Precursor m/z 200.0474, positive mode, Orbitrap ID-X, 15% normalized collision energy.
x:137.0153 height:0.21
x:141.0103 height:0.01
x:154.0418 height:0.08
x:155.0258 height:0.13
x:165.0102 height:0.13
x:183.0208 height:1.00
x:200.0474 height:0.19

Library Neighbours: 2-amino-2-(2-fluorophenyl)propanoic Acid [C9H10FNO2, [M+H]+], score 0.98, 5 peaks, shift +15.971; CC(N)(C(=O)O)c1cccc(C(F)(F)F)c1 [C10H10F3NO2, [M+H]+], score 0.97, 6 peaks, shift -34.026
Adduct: [M+H]+
Candidate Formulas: C9H10ClNO2 (+0.6 ppm), C5H11FNO4P (-4.3 ppm), C4H11Cl2N5 (+4.9 ppm); 5 CHNOPSFCl formulas within 5 ppm
Formula: C9H10ClNO2
Class: Organic acids and derivatives > Carboxylic acids and derivatives
Smiles: c1cccc(C(C)(N)C(=O)O)c1Cl
